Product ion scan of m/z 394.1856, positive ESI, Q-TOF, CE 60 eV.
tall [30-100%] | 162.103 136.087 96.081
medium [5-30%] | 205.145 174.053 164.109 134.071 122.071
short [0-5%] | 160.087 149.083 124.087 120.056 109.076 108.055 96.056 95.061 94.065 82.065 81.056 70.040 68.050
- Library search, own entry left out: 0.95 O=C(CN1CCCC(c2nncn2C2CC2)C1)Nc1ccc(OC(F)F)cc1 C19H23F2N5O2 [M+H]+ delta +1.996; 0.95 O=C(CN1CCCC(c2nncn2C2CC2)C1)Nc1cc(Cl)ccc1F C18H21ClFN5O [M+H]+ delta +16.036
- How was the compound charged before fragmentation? [M+H]+
- MolecularFormula: C19H22F3N5O
- Major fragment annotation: 162.103 C9H12N3+; 136.087 C7H10N3+; 96.081 C6H10N+
- Structure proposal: O=C(CN1CCCC(c2nncn2C2CC2)C1)Nc1cccc(C(F)(F)F)c1
- What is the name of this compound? 2-[3-(4-cyclopropyl-4H-1,2,4-triazol-3-yl)piperidin-1-yl]-N-[3-(trifluoromethyl)phenyl]acetamide
